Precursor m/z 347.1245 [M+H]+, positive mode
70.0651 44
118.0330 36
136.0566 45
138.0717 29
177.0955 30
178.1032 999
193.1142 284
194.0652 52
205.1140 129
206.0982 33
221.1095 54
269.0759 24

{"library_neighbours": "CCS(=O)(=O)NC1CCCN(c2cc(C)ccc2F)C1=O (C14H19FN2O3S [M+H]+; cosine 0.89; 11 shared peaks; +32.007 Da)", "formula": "C15H20F2N2O3S", "fragments": "205.1140 C12H14FN2+; 194.0652 C7H13FNO2S+; 70.0651 C4H8N+", "smiles": "Cc1ccc(F)c(N2CCCC(NS(=O)(=O)CCCF)C2=O)c1", "name": "3-fluoro-N-[1-(2-fluoro-5-methylphenyl)-2-oxopiperidin-3-yl]propane-1-sulfonamide", "instrument": "Bruker timsTOF Pro 2", "collision_energy": "40 eV", "ccs": "176.0"}
